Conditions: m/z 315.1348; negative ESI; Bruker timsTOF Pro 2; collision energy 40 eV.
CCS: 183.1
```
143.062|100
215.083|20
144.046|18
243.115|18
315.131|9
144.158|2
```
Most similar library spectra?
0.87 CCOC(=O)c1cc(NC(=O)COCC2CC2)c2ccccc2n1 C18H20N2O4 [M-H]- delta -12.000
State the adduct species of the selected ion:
[M-H]-
Which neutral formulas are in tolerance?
C17H20N2O4 (-0.7 ppm), C8H22FN6O4P (-1.1 ppm), C14H21FN2O5 (-4.3 ppm); 46 CHNOPSFCl formulas within 10 ppm
Determine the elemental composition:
C17H20N2O4
Fragment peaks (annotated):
215.083 C12H11N2O2-, 144.046 C9H6NO-, 143.062 C9H7N2-
Give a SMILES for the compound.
CCOC(=O)c1cc(NC(=O)COC(C)C)c2ccccc2n1
